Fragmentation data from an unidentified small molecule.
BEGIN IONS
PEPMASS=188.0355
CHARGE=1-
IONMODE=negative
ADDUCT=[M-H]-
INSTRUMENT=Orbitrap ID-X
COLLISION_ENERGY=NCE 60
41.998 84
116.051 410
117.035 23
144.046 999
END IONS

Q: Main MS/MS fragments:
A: 144.046 C9H6NO-, 116.051 C8H6N-, 41.998 CNO-
Q: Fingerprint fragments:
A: 41.998 = cyanate
Q: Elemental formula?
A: C10H7NO3
Q: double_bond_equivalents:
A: 8
Q: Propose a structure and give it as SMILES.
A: O=C(O)c1cc2ccccc2c(=O)[nH]1
